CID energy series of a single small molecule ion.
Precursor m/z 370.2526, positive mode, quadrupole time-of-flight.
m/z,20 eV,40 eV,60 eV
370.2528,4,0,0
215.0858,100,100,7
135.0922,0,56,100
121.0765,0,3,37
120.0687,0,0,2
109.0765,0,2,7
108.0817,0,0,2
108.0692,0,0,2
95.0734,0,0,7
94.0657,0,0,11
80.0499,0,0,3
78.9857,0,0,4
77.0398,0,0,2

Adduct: [M+H]+
Fragments: 135.0922 C8H11N2+; 121.0765 C7H9N2+; 94.0657 C6H8N+
Formula: C19H35N3O2S
Name: 4-tert-butyl-1-{[1-(2-methanesulfonylethyl)-3,5-dimethyl-1H-pyrazol-4-yl]methyl}azepane
Smiles: C(CS(C)(=O)=O)n1nc(C)c(CN2CCCC(C(C)(C)C)CC2)c1C
